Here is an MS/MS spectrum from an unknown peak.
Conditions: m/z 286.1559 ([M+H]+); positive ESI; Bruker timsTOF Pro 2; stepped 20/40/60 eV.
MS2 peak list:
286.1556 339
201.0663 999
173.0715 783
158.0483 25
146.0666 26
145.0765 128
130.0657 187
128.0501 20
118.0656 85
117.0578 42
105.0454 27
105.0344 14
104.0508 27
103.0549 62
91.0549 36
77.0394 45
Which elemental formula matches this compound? C16H19N3O2. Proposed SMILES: C1CCN(C(=O)c2cccc(-n3c(C)c[nH]c3=O)c2)CC1.
